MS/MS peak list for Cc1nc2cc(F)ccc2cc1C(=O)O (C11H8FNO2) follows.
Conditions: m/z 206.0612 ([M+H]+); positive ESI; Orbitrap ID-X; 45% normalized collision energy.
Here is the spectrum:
133.0449 (26.1),
146.0402 (2.8),
160.0558 (100.0),
161.0638 (2.6),
162.0715 (23.1),
164.0507 (4.7),
188.0508 (24.0),
206.0614 (35.2)
